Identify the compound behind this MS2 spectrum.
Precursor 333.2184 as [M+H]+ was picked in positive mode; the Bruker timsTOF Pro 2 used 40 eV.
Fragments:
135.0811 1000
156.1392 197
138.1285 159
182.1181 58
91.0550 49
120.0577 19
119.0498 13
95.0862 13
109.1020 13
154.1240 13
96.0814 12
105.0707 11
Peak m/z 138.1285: C9H16N+
Formula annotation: C19H28N2O3
Count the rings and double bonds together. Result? 7
What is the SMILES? COc1ccc(CNC(=O)N2CCC(C3CCCO3)CC2)cc1C
